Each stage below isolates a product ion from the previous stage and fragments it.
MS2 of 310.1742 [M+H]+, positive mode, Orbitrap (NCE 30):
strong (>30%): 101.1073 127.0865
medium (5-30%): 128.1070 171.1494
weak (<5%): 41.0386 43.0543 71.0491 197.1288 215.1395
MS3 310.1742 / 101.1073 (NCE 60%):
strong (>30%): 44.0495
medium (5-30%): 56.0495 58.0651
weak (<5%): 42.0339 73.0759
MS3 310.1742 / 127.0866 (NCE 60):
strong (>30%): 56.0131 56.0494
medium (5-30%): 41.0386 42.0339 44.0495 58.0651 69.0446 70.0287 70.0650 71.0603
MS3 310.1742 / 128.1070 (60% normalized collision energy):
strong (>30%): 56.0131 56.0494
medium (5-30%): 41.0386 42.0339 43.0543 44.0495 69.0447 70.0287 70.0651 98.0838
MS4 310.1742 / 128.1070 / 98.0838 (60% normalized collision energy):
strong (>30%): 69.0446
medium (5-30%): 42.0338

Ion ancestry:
C13H23F3N3O2+, minus C8H10F3NO2 gives C5H13N2+
C13H23F3N3O2+, minus C7H12F3NO gives C6H11N2O+
C13H23F3N3O2+, minus C6H9F3N2O gives C7H14NO+
Formula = C13H22F3N3O2
Smiles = CC(C)C(=O)N1CCCN(C(=O)NC(C)C(F)(F)F)CC1
